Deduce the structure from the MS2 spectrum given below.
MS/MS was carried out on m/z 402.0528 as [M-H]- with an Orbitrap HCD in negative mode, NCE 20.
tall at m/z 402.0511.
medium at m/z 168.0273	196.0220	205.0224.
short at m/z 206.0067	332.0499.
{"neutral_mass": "403.0603", "precursor_ion": "C13H10F6N3O5-", "fragments": "168.0273 C5H5F3NO2-", "formula": "C13H11F6N3O5", "rdbe": "7", "groups": "amide, alcohol, nitro, benzene ring, trifluoromethyl", "smiles": "CC(O)(CNC(=O)C(F)(F)F)C(=O)Nc1ccc([N+](=O)[O-])c(C(F)(F)F)c1", "name": "Topilutamide"}
